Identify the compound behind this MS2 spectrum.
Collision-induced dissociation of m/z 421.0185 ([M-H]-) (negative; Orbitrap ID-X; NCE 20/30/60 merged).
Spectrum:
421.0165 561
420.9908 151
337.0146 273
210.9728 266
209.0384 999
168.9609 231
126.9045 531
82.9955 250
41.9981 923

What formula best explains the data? C19H16Cl2N2O3S. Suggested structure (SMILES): O=C(NCCCNC(=O)c1cccs1)c1ccc(-c2ccc(Cl)c(Cl)c2)o1.
